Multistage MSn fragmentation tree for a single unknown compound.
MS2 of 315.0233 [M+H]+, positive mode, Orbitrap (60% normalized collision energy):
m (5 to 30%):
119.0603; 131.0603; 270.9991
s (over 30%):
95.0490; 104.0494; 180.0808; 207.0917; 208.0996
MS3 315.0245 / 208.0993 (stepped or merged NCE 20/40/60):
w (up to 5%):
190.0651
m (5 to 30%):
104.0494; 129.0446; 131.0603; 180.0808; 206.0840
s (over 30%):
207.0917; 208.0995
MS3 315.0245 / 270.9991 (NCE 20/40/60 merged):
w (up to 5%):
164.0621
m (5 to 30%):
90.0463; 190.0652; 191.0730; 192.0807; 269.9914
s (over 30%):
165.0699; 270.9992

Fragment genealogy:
C14H12BrN4+, minus H2N3 gives C14H10BrN+
Formula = C14H11BrN4
Smiles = Nc1c(-c2ccc(Br)cc2)nnn1-c1ccccc1
